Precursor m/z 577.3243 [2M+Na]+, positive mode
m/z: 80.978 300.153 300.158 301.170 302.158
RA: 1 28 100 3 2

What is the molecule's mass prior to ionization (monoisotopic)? 277.1678
What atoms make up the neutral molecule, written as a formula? C16H23NO3
Instrument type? Bruker timsTOF Pro 2
Collision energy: 20 eV
Collision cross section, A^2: 232.3
